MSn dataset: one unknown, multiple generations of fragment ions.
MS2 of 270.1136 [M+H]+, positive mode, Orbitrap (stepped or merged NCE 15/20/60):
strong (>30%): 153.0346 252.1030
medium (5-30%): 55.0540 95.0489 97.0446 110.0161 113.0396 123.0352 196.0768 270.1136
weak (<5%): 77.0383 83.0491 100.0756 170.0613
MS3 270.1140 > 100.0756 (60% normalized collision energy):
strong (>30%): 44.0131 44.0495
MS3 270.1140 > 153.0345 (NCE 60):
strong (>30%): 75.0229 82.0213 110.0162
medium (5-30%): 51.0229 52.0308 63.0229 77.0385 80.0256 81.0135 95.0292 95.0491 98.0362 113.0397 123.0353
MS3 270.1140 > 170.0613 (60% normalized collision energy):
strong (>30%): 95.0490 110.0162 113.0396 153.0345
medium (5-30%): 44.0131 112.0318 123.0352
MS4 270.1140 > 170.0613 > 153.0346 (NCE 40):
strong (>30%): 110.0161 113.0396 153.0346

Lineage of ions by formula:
C13H17FNO4+ -(C8H7FO3)-> C5H10NO+
C13H17FNO4+ -(C5H11NO2)-> C8H6FO2+
C13H17FNO4+ -(C5H8O2)-> C8H9FNO2+ -(H3N)-> C8H6FO2+
Empirical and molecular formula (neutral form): C13H16FNO4. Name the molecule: 3-[(2-fluoro-4-methoxyphenyl)formamido]-2-methylbutanoic acid. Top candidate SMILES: COc1ccc(C(=O)NC(C)C(C)C(=O)O)c(F)c1.
